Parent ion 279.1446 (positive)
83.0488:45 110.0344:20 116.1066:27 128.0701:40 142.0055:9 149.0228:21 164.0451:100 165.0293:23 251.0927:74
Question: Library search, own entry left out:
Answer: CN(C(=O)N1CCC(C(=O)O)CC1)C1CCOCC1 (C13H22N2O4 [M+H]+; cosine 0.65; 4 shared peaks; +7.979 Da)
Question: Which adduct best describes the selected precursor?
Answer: [M+H]+
Question: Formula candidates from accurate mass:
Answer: C8H19ClN8O (+1.0 ppm), C11H20F2N4S (-1.3 ppm), C13H18N4O3 (-2.0 ppm), C13H21ClF2N2 (+4.3 ppm); 7 CHNOPSFCl formulas within 5 ppm
Question: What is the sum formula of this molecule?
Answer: C13H18N4O3
Question: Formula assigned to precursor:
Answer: C13H19N4O3+
Question: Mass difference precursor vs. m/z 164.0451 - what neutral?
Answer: C6H13NO
Question: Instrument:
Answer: Orbitrap ID-X
Question: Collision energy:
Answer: NCE 30
